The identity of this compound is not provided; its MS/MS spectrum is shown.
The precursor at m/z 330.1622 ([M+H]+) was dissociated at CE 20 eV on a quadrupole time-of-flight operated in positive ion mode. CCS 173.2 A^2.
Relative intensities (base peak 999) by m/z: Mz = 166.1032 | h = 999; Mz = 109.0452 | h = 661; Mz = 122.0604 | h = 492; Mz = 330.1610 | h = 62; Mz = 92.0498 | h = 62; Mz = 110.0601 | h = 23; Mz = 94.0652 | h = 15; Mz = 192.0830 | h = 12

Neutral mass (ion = [M+H]+): 330.1622 - 1.0073 = 329.1549 Da.
Q: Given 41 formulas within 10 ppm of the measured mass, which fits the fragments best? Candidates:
C15H21F2N3O3 -0.5 ppm, 100%
C11H20FN9S +0.9 ppm, 100%
C18H20FN3O2 +2.9 ppm, 100%
C18H23N3OS -3.8 ppm, 100%
C13H18F3N7 -8.1 ppm, 100%
Both C18H20FN3O2 and C13H18F3N7 annotate the same product ions, yet the formula is C18H20FN3O2 (+2.9 ppm, RDBE 10).
Explained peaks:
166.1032 C10H13FN+, loss of C8H8N2O2
122.0604 C7H8NO+, loss of C11H13FN2O
109.0452 C7H6F+, loss of C11H15N3O2; fluorobenzyl
92.0498 C6H6N+, loss of C12H15FN2O2
Possible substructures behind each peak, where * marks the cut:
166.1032 *N(Cc1ccccc1F)C1CC1
122.0604 *Cc1cccnc1OC
109.0452 *Cc1ccccc1F
92.0498 *Cc1cccnc1*
Answer: 1-cyclopropyl-1-[(2-fluorophenyl)methyl]-3-[(2-methoxypyridin-3-yl)methyl]urea; C18H20FN3O2; COc1ncccc1CNC(=O)N(Cc1ccccc1F)C1CC1
